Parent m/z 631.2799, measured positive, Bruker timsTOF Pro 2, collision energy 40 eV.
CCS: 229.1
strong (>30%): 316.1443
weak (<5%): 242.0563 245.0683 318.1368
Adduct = [2M+H]+
Precursor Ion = C24H43N10O6S2+
Formula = C12H21N5O3S
Groups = amide; tertiary amine; sulfonamide; pyrazole
Smiles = n1cc(S(N)(=O)=O)cn1CC(=O)N1CCCN(CC)CC1
